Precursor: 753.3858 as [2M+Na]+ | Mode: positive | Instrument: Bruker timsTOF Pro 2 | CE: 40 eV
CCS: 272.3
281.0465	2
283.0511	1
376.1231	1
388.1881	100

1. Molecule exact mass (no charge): 365.1991
2. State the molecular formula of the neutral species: C23H27NO3
3. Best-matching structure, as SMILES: CC1CN(C(=O)C2(c3ccccc3)CCOCC2)CC(c2ccccc2)O1
